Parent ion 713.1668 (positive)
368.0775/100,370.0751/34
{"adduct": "[2M+Na]+", "formula": "C17H16ClN3O3", "precursor_ion": "C34H32Cl2N6NaO6+", "instrument": "Bruker timsTOF Pro 2", "collision_energy": "40 eV", "ccs": "255.9"}
